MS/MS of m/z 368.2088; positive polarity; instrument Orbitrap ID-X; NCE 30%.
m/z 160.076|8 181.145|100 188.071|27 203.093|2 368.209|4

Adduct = [M+H]+
Formula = C20H25N5O2
Smiles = CCn1cnnc1C1CCN(C(=O)Cc2c[nH]c3ccc(OC)cc23)CC1
Name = 1-[4-(4-ethyl-4H-1,2,4-triazol-3-yl)piperidin-1-yl]-2-(5-methoxy-1H-indol-3-yl)ethan-1-one
